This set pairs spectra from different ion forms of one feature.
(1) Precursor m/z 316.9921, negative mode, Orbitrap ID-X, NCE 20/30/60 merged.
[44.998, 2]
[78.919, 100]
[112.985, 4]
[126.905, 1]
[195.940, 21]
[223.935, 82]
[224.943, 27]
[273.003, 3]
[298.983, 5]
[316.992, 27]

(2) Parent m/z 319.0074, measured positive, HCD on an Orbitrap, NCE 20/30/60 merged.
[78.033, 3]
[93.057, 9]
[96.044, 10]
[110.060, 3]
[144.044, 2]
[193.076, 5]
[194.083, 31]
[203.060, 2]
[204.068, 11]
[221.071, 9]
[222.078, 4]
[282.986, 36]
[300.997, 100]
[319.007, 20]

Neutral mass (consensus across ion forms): 317.9994 from 316.9921 as [M-H]-, 318.0001 from 319.0074 as [M+H]+
1. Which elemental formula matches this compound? C14H11BrN2O2
2. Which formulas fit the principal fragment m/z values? from the [M+H]+ precursor, 300.997 C14H10BrN2O+; 282.986 C14H8BrN2+; 204.068 C14H8N2+; 194.083 C13H10N2+; 93.057 C6H7N+
3. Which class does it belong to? Organoheterocyclic compounds > Indoles and derivatives > Indolines
4. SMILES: c1cc(Br)cc2c1NC(=O)C2(O)Cc1ccccn1
